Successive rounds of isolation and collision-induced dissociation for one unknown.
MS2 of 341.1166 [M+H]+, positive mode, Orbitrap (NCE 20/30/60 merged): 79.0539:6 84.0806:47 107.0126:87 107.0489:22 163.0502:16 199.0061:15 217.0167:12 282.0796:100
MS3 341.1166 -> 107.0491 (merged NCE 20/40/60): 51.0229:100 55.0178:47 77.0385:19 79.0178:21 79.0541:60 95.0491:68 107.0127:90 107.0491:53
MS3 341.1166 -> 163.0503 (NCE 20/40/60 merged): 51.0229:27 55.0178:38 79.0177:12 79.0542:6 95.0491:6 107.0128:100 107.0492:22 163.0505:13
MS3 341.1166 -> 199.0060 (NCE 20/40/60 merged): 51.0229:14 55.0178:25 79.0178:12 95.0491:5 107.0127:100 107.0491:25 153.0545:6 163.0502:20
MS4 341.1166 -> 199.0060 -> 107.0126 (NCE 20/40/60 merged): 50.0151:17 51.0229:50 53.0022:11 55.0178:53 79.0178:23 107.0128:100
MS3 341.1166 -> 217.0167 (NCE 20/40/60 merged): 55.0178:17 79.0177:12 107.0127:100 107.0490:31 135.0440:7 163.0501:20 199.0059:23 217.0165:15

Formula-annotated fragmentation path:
C15H21N2O5S+ -(C8H14N2O4S)-> C7H7O+
C15H21N2O5S+ -(C7H14N2O)-> C8H7O4S+ -(C2H4O2S)-> C6H3O2+
Q: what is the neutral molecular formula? C15H20N2O5S
Putative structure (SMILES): CNC(=O)C1CCCCN1S(=O)(=O)c1cccc2c1OCCO2
